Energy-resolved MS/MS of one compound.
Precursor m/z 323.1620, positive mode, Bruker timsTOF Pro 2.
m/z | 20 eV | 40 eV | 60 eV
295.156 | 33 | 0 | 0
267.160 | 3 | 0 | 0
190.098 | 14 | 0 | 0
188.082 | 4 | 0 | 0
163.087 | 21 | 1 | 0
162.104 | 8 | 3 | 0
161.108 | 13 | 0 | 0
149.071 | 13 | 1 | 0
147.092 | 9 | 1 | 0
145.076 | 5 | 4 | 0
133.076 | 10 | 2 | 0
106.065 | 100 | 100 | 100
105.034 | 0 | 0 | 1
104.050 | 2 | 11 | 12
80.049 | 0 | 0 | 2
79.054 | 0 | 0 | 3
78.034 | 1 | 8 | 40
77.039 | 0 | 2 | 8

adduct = [M+H]+
fragments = 163.087 C9H11N2O+; 161.108 C10H13N2+; 149.071 C8H9N2O+; 106.065 C7H8N+; 104.050 C7H6N+; 78.034 C5H4N+
formula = C17H18N6O
name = 2-(5-phenyl-2H-1,2,3,4-tetrazol-2-yl)-N-[1-(pyridin-2-yl)ethyl]propanamide
smiles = c1cccnc1C(C)NC(=O)C(C)n1nnc(-c2ccccc2)n1
